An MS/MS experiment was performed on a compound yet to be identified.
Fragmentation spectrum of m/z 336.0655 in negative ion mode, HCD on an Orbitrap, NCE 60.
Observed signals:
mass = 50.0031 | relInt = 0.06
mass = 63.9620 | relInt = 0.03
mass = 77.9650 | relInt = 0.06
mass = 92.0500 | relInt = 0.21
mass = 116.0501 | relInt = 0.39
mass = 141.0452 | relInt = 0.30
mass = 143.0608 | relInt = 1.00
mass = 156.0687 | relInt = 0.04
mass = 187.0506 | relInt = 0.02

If [M-H]- is correct, the neutral compound is 336.0655 + 1.0073 = 337.0728 Da.
5 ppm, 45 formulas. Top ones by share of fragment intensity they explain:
C16H12N5O2P -0.3 ppm, 96%
C17H12ClN5O -0.8 ppm, 96%
C9H16ClN7O3S +1.2 ppm, 100%
C15H8FN7O2 +1.3 ppm, 96%
C14H15N3O5S -1.4 ppm, 100%
Parsimony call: C14H15N3O5S (-1.4 ppm, RDBE 9) beats C9H16ClN7O3S, which covers the fragments equally but needs more heteroatom kinds.
Fragment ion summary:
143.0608 C9H7N2-, loss of C5H7NO5S
141.0452 C9H5N2-, loss of C5H9NO5S
77.9650 NO2S-, loss of C14H14N2O3
50.0031 C3N-, loss of C11H14N2O5S
The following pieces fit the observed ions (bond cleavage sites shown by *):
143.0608 *c1cnn(-c2ccccc2)c1
141.0452 *c1cnn(-c2ccccc2)c1
77.9650 *NS(*)(=O)=O
The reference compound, O=C(O)C1(NS(=O)(=O)c2cnn(-c3ccccc3)c2)CCOC1, has the formula C14H15N3O5S.
Similar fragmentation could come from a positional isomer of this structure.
